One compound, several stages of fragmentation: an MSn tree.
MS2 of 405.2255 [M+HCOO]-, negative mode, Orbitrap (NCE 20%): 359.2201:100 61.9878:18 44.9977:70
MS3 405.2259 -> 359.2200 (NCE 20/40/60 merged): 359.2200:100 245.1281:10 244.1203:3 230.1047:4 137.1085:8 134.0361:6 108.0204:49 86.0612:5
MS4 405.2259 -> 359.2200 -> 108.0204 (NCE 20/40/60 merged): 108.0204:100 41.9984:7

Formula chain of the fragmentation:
C19H29N6O4- -(CH2O2)-> C18H27N6O2- -(C14H25N3O)-> C4H2N3O-
Question: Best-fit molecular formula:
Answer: C18H28N6O2
Question: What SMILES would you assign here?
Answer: Cn1cc(C(=O)Nc2cnn(CCN3CCOCC3)c2)c(C(C)(C)C)n1
Question: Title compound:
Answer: 3-tert-butyl-1-methyl-N-{1-[2-(morpholin-4-yl)ethyl]-1H-pyrazol-4-yl}-1H-pyrazole-4-carboxamide
